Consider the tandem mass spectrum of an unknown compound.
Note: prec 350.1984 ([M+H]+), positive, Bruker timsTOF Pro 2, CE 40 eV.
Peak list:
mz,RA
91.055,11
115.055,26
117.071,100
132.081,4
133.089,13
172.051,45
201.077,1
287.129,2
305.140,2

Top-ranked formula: C20H23N5O. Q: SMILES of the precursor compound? CN(C)CCc1ccc(CNC(=O)c2cnn(-c3ccccc3)n2)cc1. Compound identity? N-({4-[2-(dimethylamino)ethyl]phenyl}methyl)-2-phenyl-2H-1,2,3-triazole-4-carboxamide.
